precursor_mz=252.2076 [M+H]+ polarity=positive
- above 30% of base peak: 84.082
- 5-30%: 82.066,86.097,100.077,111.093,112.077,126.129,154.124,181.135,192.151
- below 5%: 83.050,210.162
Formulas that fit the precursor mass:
C14H25N3O (+2.2 ppm), C11H26FN3O2 (-2.3 ppm), C7H22FN9 (+8.4 ppm)
Formula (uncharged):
C14H25N3O
What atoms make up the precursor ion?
C14H26N3O+
Structure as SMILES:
CCC(CC#N)NC(=O)C1CCCN(C(C)C)C1
Q: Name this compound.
N-(1-cyanobutan-2-yl)-1-(propan-2-yl)piperidine-3-carboxamide
MS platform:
Bruker timsTOF Pro 2
Energy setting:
40 eV
Collision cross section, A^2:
162.1
